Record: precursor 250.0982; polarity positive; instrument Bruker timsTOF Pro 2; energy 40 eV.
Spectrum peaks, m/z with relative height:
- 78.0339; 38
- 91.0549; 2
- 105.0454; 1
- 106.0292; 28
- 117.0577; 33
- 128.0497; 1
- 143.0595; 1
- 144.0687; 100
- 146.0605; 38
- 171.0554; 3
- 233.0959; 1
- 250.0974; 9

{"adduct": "[M+H]+", "formula": "C15H11N3O", "smiles": "O=C(Nc1cccc2ncccc12)c1cccnc1", "name": "N-(quinolin-5-yl)pyridine-3-carboxamide"}
